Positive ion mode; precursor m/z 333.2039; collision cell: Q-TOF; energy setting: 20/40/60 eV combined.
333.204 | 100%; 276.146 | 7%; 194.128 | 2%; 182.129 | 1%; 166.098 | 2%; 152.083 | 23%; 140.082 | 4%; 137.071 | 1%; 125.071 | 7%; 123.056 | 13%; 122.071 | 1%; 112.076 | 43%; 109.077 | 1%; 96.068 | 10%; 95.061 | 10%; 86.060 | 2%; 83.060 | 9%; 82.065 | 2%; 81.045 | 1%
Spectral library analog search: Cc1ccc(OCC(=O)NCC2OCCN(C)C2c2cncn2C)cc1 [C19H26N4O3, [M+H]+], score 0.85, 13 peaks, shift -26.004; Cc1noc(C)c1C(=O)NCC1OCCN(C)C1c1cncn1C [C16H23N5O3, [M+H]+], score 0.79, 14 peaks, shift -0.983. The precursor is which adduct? [M+H]+. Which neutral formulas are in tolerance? C16H24N6O2 (+1.7 ppm), C15H28N2O6 (+5.7 ppm), C24H25F (+7.8 ppm); 28 CHNOPSFCl formulas within 10 ppm. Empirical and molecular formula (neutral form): C16H24N6O2. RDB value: 8. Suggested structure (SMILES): Cc1nccn1CC(=O)NCC1OCCN(C)C1c1ccnn1C.
